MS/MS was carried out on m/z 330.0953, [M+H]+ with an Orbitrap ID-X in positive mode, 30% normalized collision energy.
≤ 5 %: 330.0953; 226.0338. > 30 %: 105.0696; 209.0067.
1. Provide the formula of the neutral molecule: C18H16FNO2S
2. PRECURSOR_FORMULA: C18H17FNO2S+
3. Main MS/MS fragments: 209.0067 C10H6FO2S+; 105.0696 C8H9+
4. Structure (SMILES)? COc1c(C(=O)NCc2ccccc2C)sc2cccc(F)c12
